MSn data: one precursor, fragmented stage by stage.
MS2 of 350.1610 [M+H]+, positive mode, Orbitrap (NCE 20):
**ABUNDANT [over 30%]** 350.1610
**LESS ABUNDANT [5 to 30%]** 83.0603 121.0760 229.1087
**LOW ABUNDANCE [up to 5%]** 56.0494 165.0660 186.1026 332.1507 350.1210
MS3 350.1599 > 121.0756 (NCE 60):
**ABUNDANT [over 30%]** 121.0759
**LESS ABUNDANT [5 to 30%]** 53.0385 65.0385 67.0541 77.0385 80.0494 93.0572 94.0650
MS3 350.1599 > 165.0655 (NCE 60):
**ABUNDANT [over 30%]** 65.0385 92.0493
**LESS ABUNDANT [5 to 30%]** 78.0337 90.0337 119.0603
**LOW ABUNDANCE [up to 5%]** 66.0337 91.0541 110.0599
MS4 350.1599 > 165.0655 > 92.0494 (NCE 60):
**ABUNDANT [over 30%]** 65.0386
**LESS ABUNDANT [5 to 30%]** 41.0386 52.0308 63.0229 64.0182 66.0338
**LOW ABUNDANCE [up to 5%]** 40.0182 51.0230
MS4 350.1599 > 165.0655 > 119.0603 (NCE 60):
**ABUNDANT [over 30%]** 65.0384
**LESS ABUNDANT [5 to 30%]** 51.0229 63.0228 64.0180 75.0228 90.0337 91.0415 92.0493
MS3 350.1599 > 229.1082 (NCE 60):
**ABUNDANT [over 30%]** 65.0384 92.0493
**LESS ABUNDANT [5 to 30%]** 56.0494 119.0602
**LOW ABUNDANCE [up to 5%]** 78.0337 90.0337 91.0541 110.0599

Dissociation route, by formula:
C19H20N5O2+ -(C12H11N3O2)-> C7H9N2+
Q: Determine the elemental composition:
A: C19H19N5O2
Q: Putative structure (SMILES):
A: Cc1c(NC(=O)c2cc3c(nn2)CCC3)c(=O)n(-c2ccccc2)n1C
